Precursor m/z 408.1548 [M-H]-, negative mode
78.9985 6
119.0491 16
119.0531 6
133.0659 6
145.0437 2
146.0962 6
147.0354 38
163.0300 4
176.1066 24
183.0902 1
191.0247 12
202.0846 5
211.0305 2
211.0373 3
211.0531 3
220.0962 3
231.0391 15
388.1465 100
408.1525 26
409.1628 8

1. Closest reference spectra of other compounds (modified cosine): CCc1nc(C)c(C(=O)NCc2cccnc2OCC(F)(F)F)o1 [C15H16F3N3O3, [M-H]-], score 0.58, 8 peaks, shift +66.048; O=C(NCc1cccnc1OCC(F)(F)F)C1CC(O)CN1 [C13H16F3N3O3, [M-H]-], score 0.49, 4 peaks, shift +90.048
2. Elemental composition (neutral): C20H22F3N3O3
3. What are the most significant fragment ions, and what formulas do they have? 388.1465 C20H20F2N3O3-, 231.0391 C9H6F3N2O2-, 176.1066 C11H14NO-, 146.0962 C10H12N-, 133.0659 C9H9O-, 119.0491 C8H7O-
4. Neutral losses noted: FH (hydrogen fluoride) to 388.1465
5. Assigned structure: CC1(c2ccccc2)CN(C(=O)NCc2cccnc2OCC(F)(F)F)CCO1
6. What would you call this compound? 2-methyl-2-phenyl-N-{[2-(2,2,2-trifluoroethoxy)pyridin-3-yl]methyl}morpholine-4-carboxamide
7. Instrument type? Bruker timsTOF Pro 2
8. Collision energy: 20 eV
9. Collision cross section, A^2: 198.3
